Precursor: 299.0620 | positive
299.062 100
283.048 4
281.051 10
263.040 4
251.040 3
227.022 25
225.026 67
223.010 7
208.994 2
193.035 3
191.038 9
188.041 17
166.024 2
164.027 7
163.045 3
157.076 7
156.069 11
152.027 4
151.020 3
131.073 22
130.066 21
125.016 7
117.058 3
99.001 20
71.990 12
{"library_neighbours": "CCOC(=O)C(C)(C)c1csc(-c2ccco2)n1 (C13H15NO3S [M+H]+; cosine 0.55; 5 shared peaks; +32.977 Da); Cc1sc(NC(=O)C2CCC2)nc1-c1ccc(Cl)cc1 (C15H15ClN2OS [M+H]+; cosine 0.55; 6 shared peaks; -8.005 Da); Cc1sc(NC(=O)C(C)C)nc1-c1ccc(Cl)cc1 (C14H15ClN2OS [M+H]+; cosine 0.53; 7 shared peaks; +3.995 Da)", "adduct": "[M+H]+", "formula": "C13H15ClN2O2S", "fragments": "281.051 C13H14ClN2OS+, 225.026 C10H10ClN2S+, 188.041 C10H8N2S+, 156.069 C10H8N2+, 99.001 C3H3N2S+", "smiles": "Cc1c(Cl)cccc1-n1ccnc1SCC(O)CO", "instrument": "Bruker timsTOF Pro 2", "collision_energy": "20/40/60 eV combined", "ccs": "164.4"}
